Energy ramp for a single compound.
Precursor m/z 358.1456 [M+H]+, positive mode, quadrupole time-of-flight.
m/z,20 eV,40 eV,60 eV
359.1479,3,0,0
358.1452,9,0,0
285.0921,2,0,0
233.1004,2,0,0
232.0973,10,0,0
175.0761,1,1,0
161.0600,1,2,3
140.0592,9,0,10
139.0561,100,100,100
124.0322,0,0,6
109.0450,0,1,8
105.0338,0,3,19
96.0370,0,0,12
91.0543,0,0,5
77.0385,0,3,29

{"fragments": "232.0973 C13H14NO3+, 139.0561 C8H8FO+, 105.0338 C7H5O+, 96.0370 C6H5F+, 77.0385 C6H5+", "formula": "C20H20FNO4", "smiles": "c1(F)cc(CN(C)C(=O)Cc2coc3cc(OC)ccc23)ccc1OC"}
